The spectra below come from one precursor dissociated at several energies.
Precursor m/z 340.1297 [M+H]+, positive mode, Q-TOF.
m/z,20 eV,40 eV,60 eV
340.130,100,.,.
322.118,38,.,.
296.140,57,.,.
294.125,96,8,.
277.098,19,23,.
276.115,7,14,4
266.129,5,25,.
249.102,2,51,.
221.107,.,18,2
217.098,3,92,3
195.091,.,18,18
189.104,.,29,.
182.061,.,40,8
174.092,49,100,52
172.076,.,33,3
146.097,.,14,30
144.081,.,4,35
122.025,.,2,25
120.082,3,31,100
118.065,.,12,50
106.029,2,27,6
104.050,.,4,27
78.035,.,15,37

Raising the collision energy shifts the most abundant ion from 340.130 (C18H18N3O4+) to 120.082 (C8H10N+).
Write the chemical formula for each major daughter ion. 322.118 C18H16N3O3+, 296.140 C17H18N3O2+, 294.125 C17H16N3O2+, 277.098 C17H13N2O2+, 276.115 C17H14N3O+, 266.129 C16H16N3O+, 249.102 C16H13N2O+, 217.098 C12H13N2O2+. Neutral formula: C18H17N3O4. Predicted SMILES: CC1CC(NC(=O)c2ccc(C(=O)O)nc2)C(=O)N1c1ccccc1.
